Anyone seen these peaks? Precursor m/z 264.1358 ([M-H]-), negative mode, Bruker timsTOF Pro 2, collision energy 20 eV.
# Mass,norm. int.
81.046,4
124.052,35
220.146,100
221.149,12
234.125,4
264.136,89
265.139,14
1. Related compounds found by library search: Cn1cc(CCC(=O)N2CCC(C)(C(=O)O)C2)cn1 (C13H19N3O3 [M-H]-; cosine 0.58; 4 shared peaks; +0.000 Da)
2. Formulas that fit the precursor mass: C13H19N3O3 (+1.6 ppm), C10H20FN3O4 (-2.7 ppm), C13H19F4N (-8.6 ppm); 10 CHNOPSFCl formulas within 10 ppm
3. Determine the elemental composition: C13H19N3O3
4. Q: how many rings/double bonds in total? 6
5. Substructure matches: carboxylic acid, amide, pyrrolidine, pyrazole
6. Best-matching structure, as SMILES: n1[nH]c(C)cc1C(=O)N1CCC(C(=O)O)(C(C)C)C1
